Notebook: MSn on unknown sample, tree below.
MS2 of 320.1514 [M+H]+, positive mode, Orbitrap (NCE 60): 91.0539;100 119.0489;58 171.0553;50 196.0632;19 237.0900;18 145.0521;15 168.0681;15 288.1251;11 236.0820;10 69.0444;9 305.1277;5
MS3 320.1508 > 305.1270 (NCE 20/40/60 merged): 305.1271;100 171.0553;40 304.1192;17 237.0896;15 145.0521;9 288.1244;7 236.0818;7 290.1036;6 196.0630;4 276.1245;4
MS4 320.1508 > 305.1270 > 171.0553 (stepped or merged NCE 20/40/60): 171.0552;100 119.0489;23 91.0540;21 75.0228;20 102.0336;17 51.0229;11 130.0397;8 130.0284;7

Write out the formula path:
C18H18N5O+ -(CH3)-> C17H15N5O+
{"formula": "C18H17N5O", "smiles": "COc1ccccc1-c1c(C)nn2c(-n3ccnc3)cc(C)nc12"}
